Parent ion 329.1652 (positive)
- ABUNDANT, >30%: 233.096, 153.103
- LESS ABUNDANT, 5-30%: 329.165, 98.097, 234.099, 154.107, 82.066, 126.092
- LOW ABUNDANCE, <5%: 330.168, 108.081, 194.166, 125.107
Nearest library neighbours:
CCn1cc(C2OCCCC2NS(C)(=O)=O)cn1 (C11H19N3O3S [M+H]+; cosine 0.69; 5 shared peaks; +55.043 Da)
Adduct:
[M+H]+
What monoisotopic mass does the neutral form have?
328.1569
Which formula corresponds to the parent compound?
C14H24N4O3S
Determine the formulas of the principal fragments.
233.096 C9H17N2O3S+, 153.103 C8H13N2O+, 98.097 C6H12N+
Which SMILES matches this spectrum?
Cc1cc(C)n(CC2CCCCN2C(=O)CNS(C)(=O)=O)n1
What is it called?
N-(2-{2-[(3,5-dimethyl-1H-pyrazol-1-yl)methyl]piperidin-1-yl}-2-oxoethyl)methanesulfonamide
MS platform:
Bruker timsTOF Pro 2
Which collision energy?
20/40/60 eV combined
CCS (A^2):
169.3
